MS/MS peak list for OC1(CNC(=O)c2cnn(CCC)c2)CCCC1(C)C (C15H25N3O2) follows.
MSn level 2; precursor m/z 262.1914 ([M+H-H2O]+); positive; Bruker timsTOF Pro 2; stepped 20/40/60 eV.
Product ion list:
mz = [95.024, 137.072, 166.098, 262.192]
intensity = [60, 100, 6, 11]
Collision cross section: 166.7
